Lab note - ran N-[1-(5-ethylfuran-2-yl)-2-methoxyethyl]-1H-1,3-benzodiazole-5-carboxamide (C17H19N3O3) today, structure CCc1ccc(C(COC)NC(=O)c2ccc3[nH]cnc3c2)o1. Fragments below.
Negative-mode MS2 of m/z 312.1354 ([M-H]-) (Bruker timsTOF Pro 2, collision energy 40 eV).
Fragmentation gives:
115.030 7
116.038 100
117.046 38
136.077 5
142.042 13
144.033 11
159.057 3
160.052 4
195.080 3
210.067 3
223.076 6
224.083 4
237.104 3
252.078 5
266.094 29
280.110 44
312.136 3
Collision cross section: 185.5
